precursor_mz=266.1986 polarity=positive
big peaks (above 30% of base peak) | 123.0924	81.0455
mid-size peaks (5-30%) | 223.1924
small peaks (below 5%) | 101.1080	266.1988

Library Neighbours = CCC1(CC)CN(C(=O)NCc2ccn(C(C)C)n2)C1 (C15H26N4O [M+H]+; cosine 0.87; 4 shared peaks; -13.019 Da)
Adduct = [M+H]+
Formula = C13H23N5O
Fragments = 223.1924 C12H23N4+; 123.0924 C7H11N2+; 81.0455 C4H5N2+
Neutral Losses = CHNO (isocyanic acid) to 223.1924
Smiles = CC(C)n1cc(CN2CCCN(C(N)=O)CC2)cn1
Name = 4-{[1-(propan-2-yl)-1H-pyrazol-4-yl]methyl}-1,4-diazepane-1-carboxamide
Instrument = Bruker timsTOF Pro 2
Collision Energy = 20/40/60 eV combined
Ccs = 164.2
